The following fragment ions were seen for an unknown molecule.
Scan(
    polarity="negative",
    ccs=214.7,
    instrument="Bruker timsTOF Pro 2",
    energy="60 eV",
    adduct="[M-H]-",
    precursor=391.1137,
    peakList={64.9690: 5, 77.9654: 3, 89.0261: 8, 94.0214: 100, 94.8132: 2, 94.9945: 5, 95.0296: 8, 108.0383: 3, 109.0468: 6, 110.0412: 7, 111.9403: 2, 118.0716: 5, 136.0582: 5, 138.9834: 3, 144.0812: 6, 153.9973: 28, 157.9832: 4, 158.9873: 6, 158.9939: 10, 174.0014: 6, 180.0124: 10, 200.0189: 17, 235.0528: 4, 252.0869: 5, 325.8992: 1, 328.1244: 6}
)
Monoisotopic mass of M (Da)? 392.1206. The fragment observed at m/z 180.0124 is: C8H6NO2S-. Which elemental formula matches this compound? C19H21FN2O4S. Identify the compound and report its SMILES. O=C(O)c1ccc(S(=O)(=O)NC2CCN(Cc3ccccc3)CC2)cc1F.
